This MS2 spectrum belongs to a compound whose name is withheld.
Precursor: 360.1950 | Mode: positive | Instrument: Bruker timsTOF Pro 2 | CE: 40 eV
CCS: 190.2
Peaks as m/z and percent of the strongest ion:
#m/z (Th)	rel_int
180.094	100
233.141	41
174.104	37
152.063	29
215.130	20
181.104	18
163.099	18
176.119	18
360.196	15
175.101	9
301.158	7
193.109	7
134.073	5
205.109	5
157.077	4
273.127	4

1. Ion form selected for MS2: [M+H]+
2. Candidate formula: C17H22FN7O
3. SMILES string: c1(C)c(C)nc(C(=O)NC)nc1N1CCC(Nc2ncnc(C)c2F)C1
